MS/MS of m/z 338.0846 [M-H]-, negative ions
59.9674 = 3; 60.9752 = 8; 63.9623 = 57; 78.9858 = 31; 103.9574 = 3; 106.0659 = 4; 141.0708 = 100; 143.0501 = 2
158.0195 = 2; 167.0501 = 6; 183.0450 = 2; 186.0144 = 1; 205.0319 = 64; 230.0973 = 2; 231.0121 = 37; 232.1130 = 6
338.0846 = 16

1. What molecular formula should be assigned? C19H17NO3S
2. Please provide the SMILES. c1cc(C)cc(NC(=O)CS(=O)(=O)c2ccc3ccccc3c2)c1
3. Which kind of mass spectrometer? Orbitrap ID-X, MSn scans merged into one pseudo-MS2
4. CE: merged NCE 20/30/40/60
